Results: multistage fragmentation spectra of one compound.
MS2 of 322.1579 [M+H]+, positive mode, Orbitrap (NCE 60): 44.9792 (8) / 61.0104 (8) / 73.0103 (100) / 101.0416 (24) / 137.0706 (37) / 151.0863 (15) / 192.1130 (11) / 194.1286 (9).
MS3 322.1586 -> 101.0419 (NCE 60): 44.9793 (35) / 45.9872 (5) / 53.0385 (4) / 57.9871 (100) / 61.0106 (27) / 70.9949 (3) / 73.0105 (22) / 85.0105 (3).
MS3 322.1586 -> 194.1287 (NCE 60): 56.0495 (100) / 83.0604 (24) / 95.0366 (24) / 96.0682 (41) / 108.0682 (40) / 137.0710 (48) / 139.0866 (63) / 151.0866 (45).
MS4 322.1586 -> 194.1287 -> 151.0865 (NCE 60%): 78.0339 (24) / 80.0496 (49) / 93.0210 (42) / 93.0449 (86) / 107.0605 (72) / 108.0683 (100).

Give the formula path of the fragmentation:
C16H24N3O2S+ -(C11H15N3O2)-> C5H9S+
C16H24N3O2S+ -(C6H8OS)-> C10H16N3O+ -(C2H5N)-> C8H11N2O+
{"formula": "C16H23N3O2S", "smiles": "COc1cncc(N2CCN(C(=O)C3(SC)CCC3)CC2)c1"}
